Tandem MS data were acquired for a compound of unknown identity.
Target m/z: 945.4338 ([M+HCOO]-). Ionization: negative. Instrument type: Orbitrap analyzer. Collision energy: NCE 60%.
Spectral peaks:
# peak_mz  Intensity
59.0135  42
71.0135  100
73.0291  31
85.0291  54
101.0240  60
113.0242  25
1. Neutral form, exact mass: 900.4355
2. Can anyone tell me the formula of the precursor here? C45H69O21-
3. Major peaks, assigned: 101.0240 C4H5O3-, 85.0291 C4H5O2-, 71.0135 C3H3O2-
4. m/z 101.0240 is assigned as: C4H5O3-
5. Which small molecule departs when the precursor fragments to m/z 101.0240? C41H64O18
6. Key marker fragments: 113.0242 = hexuronic-acid or hexose ring fragment; 59.0135 = acetate or sugar cross-ring ion
7. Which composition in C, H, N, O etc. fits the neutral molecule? C44H68O19
8. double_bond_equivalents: 11
9. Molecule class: Steroid lactones
10. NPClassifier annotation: Terpenoids > Steroids
11. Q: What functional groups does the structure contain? ester, lactone, alcohol, methoxy, glycoside, steroid-type tetracycle
12. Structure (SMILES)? COC1CC(OC2CCC3(C)C(CCC4C3CCC3(C)C(C5=CC(=O)OC5)C(OC(C)=O)CC43O)C2)OC(C)C1OC1OC(COC2OC(CO)C(O)C(O)C2O)C(O)C(O)C1O
13. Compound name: challenge-055
